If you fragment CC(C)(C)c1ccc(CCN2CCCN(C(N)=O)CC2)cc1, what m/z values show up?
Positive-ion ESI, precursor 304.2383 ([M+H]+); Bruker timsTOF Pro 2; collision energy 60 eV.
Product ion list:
INTENSE, above 30% of base peak: 131.086 [C10H11+],146.109 [C11H14+]
MODERATE, 5-30%: 91.054 [C7H7+],105.070 [C8H9+],117.070 [C9H9+],119.086 [C9H11+],133.101 [C10H13+],161.132 [C12H17+]
